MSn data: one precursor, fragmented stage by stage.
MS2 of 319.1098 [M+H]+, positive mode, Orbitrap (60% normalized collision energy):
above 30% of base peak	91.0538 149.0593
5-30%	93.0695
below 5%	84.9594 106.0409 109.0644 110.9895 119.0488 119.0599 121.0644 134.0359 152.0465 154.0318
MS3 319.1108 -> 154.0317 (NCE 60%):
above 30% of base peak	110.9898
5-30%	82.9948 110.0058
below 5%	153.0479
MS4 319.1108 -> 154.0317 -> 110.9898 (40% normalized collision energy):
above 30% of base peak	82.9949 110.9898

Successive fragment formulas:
C16H19N2O3S+ -(C9H11NO2)-> C7H8NOS+ -(C2H5N)-> C5H3OS+
Formula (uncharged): C16H18N2O3S. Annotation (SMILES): COc1c(C)cccc1C(=O)NCCNC(=O)c1cccs1.
